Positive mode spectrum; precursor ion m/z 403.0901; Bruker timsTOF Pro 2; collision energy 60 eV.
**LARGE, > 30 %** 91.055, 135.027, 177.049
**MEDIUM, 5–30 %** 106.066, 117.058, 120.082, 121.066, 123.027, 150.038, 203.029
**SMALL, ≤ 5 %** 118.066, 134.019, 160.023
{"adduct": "[M+H]+", "formula": "C18H18N4O3S2", "smiles": "Cc1cc(S(N)(=O)=O)ccc1CNC(=O)Nc1ncc(-c2ccccc2)s1"}
